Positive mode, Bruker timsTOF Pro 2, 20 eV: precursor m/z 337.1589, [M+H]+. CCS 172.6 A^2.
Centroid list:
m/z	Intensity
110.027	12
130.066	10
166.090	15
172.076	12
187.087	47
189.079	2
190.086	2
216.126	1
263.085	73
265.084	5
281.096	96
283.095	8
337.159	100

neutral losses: C4H8 (butene) to 281.096
formula: C17H24N2O3S
groups: amide, benzene ring, indole
smiles: CC(C)(C)S(=O)(=O)CCNC(=O)CCn1ccc2ccccc21
